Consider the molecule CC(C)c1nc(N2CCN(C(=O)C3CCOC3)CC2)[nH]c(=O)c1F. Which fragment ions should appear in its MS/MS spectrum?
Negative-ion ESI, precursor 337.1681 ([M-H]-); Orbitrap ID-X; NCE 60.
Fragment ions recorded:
(41.998,45), (67.030,21), (84.045,66), (114.056,70), (170.074,8)
(194.073,4), (196.089,100), (210.105,2), (222.105,21), (239.132,5)
(337.168,2)
